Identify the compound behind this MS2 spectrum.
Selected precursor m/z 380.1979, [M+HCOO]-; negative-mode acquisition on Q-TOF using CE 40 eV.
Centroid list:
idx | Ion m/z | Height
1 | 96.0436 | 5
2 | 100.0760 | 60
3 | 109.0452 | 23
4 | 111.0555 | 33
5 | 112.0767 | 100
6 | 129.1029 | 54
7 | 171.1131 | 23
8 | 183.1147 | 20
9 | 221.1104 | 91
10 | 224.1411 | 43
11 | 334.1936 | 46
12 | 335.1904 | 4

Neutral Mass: 335.2009
Precursor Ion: C19H27FN3O4-
Fragments: 334.1936 C18H25FN3O2-; 221.1104 C12H14FN2O-; 171.1131 C8H15N2O2-; 129.1029 C6H13N2O-; 112.0767 C6H10NO-; 111.0555 C5H7N2O-; 109.0452 C7H6F-; 100.0760 C5H10NO-
Neutral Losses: CH2O2 (formic acid from the adduct) to 334.1936
Formula: C18H26FN3O2
Rdbe: 7
Groups: amide; tertiary amine; benzene ring; pyrrolidine; aryl fluoride
Smiles: CC(C)NC(=O)CCNC(=O)C1CCCN1Cc1ccc(F)cc1
